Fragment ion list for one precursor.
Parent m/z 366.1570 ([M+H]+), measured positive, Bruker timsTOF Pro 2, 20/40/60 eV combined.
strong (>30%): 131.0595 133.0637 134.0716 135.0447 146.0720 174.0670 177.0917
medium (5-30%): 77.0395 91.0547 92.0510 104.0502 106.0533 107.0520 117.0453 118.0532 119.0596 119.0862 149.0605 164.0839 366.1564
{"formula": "C19H19N5O3", "smiles": "CC1(C)Cc2cccc(OCC(=O)Nc3cccc(-n4cnnn4)c3)c2O1"}
